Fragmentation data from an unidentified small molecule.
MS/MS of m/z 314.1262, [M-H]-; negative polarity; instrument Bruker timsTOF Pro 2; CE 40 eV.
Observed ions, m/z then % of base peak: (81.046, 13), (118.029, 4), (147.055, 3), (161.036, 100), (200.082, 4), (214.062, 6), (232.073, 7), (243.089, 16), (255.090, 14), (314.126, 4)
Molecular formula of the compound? C15H17N5O3. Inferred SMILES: Cn1nccc1C(=O)Nc1ccc(C(=O)NCCC(N)=O)cc1. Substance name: N-{4-[(2-carbamoylethyl)carbamoyl]phenyl}-1-methyl-1H-pyrazole-5-carboxamide.
